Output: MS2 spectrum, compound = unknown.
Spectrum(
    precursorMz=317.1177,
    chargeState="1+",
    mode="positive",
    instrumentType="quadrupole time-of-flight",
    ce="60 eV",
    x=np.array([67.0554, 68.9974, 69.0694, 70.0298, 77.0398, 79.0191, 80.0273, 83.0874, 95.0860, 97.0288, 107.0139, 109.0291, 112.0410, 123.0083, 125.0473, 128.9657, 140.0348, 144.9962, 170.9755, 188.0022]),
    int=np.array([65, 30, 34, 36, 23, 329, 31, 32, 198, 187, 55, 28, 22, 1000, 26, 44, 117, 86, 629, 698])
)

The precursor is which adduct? [M+H]+
Neutral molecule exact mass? 316.1093
Calculated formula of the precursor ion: C13H21N2O5S+
Annotate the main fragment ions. 188.0022 C6H6NO4S+; 170.9755 C6H3O4S+; 144.9962 C5H5O3S+; 128.9657 C4HO3S+; 107.0139 C6H3O2+; 95.0860 C7H11+; 79.0191 C5H3O+; 67.0554 C5H7+
m/z 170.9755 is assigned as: C6H3O4S+
Molecular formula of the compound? C13H20N2O5S
SMILES: CCC1(NC(=O)c2cc(S(N)(=O)=O)c(C)o2)CCOCC1
